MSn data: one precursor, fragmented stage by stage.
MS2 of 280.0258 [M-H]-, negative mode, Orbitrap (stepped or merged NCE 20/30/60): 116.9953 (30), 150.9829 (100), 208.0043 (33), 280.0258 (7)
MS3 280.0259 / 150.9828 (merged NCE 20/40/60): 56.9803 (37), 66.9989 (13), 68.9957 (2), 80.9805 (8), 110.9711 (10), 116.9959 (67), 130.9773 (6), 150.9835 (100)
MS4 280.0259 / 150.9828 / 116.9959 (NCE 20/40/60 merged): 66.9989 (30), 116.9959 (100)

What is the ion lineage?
C10H9F3NO3S-, minus C5H7NO3 gives C5H2F3S-, minus H2S gives C5F3-
Neutral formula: C10H10F3NO3S. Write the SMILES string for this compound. C(=O)(c1ccsc1C(F)(F)F)N(C)CCC(=O)O.
